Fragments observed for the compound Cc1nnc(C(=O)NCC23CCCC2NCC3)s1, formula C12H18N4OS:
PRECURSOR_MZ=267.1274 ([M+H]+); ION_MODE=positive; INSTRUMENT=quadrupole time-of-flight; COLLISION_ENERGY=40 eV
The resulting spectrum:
{79.055, 14}[C6H7+] {95.086, 11}[C7H11+] {101.018, 20}[C3H5N2S+] {107.086, 11}[C8H11+] {110.097, 7}[C7H12N+] {122.097, 8}[C8H12N+] {124.113, 15}[C8H14N+] {167.119, 100}[C9H15N2O+]
CCS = 162.2
